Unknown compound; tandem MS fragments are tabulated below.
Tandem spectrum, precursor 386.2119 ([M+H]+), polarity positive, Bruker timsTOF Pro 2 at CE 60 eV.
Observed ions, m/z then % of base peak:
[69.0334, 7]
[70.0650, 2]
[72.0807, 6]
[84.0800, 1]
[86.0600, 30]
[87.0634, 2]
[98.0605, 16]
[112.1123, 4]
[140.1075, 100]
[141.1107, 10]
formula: C18H31N3O4S
smiles: CC(C)C(C(=O)N1CCC(S(=O)(=O)N2CCCC2)CC1)N1CCCC1=O
